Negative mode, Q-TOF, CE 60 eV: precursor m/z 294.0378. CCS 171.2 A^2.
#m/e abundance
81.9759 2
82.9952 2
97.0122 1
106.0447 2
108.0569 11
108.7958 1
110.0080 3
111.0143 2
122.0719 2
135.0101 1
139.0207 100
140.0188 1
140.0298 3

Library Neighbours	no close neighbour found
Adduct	[M-H]-
Formula	C12H13N3O2S2
Precursor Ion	C12H12N3O2S2-
Fragments	139.0207 C7H7OS-, 108.0569 C5H6N3-
Smiles	c1(C(=O)OC)csc(CSc2nnc(C3CC3)[nH]2)c1
Name	methyl 5-{[(5-cyclopropyl-4H-1,2,4-triazol-3-yl)sulfanyl]methyl}thiophene-3-carboxylate
